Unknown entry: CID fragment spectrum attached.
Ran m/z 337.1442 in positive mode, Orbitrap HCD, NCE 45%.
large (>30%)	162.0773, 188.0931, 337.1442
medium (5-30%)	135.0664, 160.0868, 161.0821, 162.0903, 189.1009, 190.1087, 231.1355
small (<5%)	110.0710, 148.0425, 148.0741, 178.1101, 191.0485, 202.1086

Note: [M+H]+ assumed; M = 337.1442 - 1.0073 = 336.1369 Da.
Mass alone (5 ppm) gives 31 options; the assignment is C14H20N6O2S, error +0.2 ppm, RDBE 8.
Consistent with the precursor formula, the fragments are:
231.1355 C11H15N6+, loss of C3H6O2S
190.1087 C9H12N5+, loss of C5H9NO2S
189.1009 C9H11N5+, loss of C5H10NO2S
188.0931 C9H10N5+, loss of C5H11NO2S
162.0773 C7H8N5+, loss of C7H13NO2S
161.0821 C8H9N4+, loss of C6H12N2O2S
135.0664 C6H7N4+, loss of C8H14N2O2S
The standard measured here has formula C14H20N6O2S and structure Cc1nnc2ccc(N3CC(CN(C)S(=O)(=O)C4CC4)C3)nn12.
